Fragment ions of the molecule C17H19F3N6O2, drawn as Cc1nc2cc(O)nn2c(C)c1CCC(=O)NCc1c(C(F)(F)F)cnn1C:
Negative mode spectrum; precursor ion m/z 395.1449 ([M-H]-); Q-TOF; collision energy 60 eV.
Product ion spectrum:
	(65.9993,7)
	(102.0166,48)
	(104.0513,4)
	(107.0614,4)
	(122.0229,100)
	(126.0236,12)
	(132.0555,14)
	(133.0412,4)
	(138.0108,11)
	(149.0351,4)
	(160.0513,10)
	(161.0724,9)
	(162.0679,5)
	(172.0516,3)
	(174.0657,5)
	(180.0575,4)
Ion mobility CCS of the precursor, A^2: 185.3
